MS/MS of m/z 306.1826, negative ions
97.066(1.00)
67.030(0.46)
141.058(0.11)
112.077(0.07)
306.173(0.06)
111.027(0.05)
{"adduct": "[M-H]-", "formula": "C16H25N3O3", "groups": "carboxylic acid; amide; piperidine; imidazole", "smiles": "CC1CCN(C(=O)CC(C)(C)CC(=O)O)CC1n1ccnc1", "instrument": "Bruker timsTOF Pro 2", "collision_energy": "40 eV", "ccs": "193.2"}
